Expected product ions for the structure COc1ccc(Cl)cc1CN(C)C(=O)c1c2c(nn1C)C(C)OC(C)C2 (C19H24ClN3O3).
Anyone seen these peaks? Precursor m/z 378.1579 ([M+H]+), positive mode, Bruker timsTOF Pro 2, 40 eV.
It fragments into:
picco 91.0546: 0.05, picco 121.0767: 0.03, picco 125.0160: 0.38, picco 127.0318: 0.12, picco 149.0718: 0.06, picco 153.0222: 0.02, picco 155.0266: 1.00, picco 222.1244: 0.05, picco 378.1576: 0.04
